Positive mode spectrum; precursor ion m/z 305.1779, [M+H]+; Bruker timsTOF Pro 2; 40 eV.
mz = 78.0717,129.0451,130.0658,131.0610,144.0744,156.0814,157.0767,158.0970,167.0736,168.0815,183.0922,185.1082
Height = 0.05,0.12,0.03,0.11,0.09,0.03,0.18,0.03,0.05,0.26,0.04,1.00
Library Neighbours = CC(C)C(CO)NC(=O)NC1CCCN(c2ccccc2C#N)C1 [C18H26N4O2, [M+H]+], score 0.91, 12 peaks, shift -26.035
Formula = C16H21FN4O
Precursor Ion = C16H22FN4O+
Groups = aniline nitrogen; nitrile; urea; benzene ring; piperidine
Smiles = N#Cc1ccccc1N1CCCC(NC(=O)NCCCF)C1
